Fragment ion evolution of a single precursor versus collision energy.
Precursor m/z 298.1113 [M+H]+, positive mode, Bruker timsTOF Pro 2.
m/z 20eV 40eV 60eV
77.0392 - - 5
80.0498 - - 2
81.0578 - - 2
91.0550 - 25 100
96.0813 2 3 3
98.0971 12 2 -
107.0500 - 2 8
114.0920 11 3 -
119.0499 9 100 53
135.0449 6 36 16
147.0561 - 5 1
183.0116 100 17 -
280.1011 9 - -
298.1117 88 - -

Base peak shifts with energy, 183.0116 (C8H7O3S+) first, then 91.0550 (C7H7+) at the top of the ramp.
Formula	C14H19NO4S
Smiles	CC1CN(S(=O)(=O)c2ccc3c(c2)CCO3)CC1CO
